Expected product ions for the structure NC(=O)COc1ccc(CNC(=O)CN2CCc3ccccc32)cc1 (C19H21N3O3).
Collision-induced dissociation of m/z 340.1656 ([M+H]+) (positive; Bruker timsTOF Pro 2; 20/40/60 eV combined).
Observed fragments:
mz,intensity
107.049,100
117.058,11
132.081,83
164.071,92
205.017,35
CCS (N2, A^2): 180.9
